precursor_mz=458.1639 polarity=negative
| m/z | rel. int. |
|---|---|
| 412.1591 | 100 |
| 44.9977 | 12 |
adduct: [M+HCOO]-
neutral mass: 413.1661
formula: C23H27NO4S
smiles: N(CC1(C)CCOC1C1CC1)C(=O)c1cccc(S(=O)(=O)Cc2ccccc2)c1
instrument: Orbitrap ID-X
collision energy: NCE 20%
